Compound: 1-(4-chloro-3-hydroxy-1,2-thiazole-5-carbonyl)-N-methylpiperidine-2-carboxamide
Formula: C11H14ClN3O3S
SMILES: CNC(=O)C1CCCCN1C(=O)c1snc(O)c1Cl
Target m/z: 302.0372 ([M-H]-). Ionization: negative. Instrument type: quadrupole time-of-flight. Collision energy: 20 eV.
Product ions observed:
m/z  Abund (%)  ion
133.9470  100  C3HClNOS-
302.0368  17  C11H13ClN3O3S-
97.9701  10  C3NOS-
90.9405  6
Collision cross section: 227.5
